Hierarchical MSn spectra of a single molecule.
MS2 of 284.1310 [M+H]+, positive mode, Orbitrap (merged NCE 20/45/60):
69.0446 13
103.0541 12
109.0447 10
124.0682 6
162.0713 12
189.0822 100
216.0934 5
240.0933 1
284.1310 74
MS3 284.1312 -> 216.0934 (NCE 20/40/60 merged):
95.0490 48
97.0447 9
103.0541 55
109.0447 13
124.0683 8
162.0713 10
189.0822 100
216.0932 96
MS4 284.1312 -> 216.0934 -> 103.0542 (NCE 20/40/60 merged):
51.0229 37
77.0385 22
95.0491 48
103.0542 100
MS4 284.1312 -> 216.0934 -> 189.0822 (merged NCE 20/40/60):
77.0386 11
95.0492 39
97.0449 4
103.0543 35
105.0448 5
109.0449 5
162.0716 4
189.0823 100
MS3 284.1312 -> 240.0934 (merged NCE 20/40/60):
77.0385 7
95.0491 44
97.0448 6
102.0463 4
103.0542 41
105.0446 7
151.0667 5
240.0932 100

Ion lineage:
C15H15FN5+ -(C3H4N2)-> C12H11FN3+ -(C4H4FN3)-> C8H7+
C15H15FN5+ -(C3H4N2)-> C12H11FN3+ -(CHN)-> C11H10FN2+
C15H15FN5+ -(CH4N2)-> C14H11FN3+
{"formula": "C15H14FN5", "smiles": "CCc1cc(Nc2cc(-n3ccnc3)ncn2)ccc1F", "name": "N-(3-ethyl-4-fluorophenyl)-6-(1H-imidazol-1-yl)pyrimidin-4-amine"}
